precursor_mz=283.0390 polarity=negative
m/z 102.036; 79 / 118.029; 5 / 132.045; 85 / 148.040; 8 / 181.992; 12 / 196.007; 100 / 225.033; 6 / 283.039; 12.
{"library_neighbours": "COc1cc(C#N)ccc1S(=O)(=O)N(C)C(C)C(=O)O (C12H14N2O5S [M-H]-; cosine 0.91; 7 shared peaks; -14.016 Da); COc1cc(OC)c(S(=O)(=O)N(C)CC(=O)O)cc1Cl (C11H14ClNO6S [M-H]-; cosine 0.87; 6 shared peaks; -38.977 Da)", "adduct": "[M-H]-", "formula": "C11H12N2O5S", "precursor_ion": "C11H11N2O5S-", "fragments": "225.033 C9H9N2O3S-; 196.007 C8H6NO3S-; 181.992 C7H4NO3S-; 132.045 C8H6NO-; 102.036 C7H4N-", "smiles": "COc1cc(C#N)ccc1S(=O)(=O)N(C)CC(=O)O", "instrument": "Bruker timsTOF Pro 2", "collision_energy": "20 eV", "ccs": "157.0"}
